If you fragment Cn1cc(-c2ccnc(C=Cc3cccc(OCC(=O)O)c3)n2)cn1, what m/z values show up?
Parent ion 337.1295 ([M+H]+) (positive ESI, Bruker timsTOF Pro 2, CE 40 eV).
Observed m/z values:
Major at m/z 249.1142 [C15H13N4+].
Moderate at m/z 337.1306 [C18H17N4O3+] 279.1243 [C16H15N4O+] 278.1163 277.1090 [C16H13N4O+].
Minor at m/z 261.1139 [C16H13N4+] 235.0987 [C14H11N4+] 107.0609 [C6H7N2+].
